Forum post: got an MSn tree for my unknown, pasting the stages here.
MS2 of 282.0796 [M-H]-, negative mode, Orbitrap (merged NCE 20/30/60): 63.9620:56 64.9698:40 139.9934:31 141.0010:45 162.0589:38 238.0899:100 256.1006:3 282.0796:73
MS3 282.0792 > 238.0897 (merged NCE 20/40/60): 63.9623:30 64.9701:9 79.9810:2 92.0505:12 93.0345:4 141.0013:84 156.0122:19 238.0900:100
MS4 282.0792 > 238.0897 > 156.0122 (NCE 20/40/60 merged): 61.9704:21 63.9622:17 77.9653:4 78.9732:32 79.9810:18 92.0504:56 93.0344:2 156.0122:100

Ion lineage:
C13H16NO4S- -(CO2)-> C12H16NO2S- -(C6H10)-> C6H6NO2S-
Q: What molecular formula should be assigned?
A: C13H17NO4S
Q: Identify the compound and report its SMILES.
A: CC1CCN(S(=O)(=O)c2ccc(C(=O)O)cc2)CC1
